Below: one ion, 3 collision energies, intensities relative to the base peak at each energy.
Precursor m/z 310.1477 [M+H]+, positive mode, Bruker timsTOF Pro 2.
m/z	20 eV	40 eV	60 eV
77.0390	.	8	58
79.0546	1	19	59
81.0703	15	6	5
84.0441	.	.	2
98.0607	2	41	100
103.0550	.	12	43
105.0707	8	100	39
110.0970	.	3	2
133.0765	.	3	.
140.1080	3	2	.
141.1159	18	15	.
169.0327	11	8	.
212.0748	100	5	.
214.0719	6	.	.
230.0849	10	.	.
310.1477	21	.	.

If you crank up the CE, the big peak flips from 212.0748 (C10H14NO2S+) to 98.0607 (C5H8NO+).
What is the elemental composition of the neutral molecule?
C16H23NO3S
Identify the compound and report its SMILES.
CCc1cccc(S(=O)(=O)N2CCOC3CCCCC32)c1
